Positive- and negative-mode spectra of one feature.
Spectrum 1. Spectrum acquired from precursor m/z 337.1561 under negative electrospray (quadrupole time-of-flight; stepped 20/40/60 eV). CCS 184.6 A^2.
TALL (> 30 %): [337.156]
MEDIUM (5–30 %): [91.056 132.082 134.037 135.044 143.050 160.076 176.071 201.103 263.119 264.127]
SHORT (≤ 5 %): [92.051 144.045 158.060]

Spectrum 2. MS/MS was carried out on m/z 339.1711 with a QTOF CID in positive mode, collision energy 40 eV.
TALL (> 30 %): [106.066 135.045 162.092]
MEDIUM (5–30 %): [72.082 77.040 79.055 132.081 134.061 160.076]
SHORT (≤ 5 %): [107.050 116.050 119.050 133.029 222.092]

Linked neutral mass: 338.1634 from 337.1561 as [M-H]-; 338.1638 from 339.1711 as [M+H]+
Identify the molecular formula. C20H22N2O3. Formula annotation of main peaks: from the [M-H]- precursor, 201.103 C12H13N2O-, 176.071 C10H10NO2-, 135.044 C8H7O2-, 134.037 C8H6O2-, 91.056 C7H7-. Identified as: 2-{[ethyl(2-oxo-1-phenylpyrrolidin-3-yl)amino]methyl}benzoic acid. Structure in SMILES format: CCN(Cc1ccccc1C(=O)O)C1CCN(c2ccccc2)C1=O.
